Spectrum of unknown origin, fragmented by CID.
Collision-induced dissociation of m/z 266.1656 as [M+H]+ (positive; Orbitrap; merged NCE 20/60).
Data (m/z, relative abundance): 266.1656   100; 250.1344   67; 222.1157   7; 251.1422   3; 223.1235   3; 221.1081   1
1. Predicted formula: C17H19N3
2. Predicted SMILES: CN(C)c1ccc2cc3ccc(N(C)C)cc3nc2c1
3. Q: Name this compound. Acridine orange
